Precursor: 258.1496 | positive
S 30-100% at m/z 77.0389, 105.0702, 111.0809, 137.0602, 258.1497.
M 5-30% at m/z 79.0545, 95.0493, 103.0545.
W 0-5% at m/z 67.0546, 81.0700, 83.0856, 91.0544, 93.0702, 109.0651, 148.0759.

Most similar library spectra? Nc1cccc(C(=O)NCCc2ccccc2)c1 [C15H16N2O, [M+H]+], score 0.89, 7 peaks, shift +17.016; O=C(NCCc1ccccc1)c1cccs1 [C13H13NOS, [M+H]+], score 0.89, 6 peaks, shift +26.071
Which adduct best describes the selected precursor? [M+H]+
What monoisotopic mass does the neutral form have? 257.1416
Assigned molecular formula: C16H19NO2
Annotated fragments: 137.0602 C8H9O2+, 111.0809 C7H11O+, 105.0702 C8H9+, 79.0545 C6H7+, 77.0389 C6H5+
Which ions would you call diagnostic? 77.0389 = phenyl
Present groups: amide; benzene ring; furan
What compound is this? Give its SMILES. Cc1oc(C)c(C(=O)NCCc2ccccc2)c1C
Instrument: Bruker timsTOF Pro 2
Energy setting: stepped 20/40/60 eV
CCS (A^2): 159.0
